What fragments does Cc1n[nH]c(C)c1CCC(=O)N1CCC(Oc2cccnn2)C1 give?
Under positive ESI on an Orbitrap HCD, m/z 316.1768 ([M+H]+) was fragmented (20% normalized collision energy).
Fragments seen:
70.0650 (100), 97.0395 (6), 109.0760 (10), 149.0710 (5), 151.0864 (92), 166.0974 (7), 220.1444 (56), 316.1767 (60)
